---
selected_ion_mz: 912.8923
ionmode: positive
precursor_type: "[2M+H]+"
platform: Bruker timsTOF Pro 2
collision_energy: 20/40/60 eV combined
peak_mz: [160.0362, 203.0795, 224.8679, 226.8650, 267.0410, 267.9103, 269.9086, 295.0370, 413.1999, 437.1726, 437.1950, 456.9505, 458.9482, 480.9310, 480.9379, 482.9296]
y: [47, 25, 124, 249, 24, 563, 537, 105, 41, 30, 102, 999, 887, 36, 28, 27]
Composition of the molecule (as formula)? C14H12BrF3N2O3S2. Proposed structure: CN(CC(=O)Nc1cccc(C(F)(F)F)c1)S(=O)(=O)c1ccc(Br)s1.
